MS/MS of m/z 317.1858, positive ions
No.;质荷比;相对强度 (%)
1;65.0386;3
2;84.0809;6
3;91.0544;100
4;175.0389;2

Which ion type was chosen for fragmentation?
[M+H]+
Candidate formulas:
C16H26F2N2S (+0.1 ppm), C18H24N2O3 (-0.5 ppm), C11H21FN8O2 (+4.3 ppm); 14 CHNOPSFCl formulas within 5 ppm
Which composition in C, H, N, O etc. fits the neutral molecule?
C18H24N2O3
Connectivity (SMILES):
COC1CCCN(C(=O)C2CC(=O)N(Cc3ccccc3)C2)C1
Instrument:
Orbitrap ID-X
CE:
60% (normalized)
